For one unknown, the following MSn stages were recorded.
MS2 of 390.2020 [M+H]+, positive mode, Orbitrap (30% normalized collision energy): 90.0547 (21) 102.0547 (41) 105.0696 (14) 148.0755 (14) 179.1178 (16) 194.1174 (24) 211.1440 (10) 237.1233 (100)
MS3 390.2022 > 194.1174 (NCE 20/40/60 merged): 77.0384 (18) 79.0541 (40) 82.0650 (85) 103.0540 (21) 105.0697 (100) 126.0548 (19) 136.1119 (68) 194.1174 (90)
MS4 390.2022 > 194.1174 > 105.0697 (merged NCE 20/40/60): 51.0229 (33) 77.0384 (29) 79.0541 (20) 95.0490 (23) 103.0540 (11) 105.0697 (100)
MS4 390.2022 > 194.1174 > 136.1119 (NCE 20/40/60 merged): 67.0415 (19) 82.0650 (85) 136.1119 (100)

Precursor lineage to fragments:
C20H28N3O5+ -(C9H12N2O3)-> C11H16NO2+ -(C3H7NO2)-> C8H9+
C20H28N3O5+ -(C9H12N2O3)-> C11H16NO2+ -(C2H2O2)-> C9H14N+
1. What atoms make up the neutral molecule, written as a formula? C20H27N3O5
2. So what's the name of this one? N-(2,3-dimethoxyphenyl)-4'-methyl-5'-oxo-8-azaspiro[bicyclo[3.2.1]octane-3,2'-morpholine]-8-carboxamide
3. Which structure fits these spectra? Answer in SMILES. C12(CC3CCC(C1)N3C(=O)Nc1cccc(OC)c1OC)CN(C)C(=O)CO2
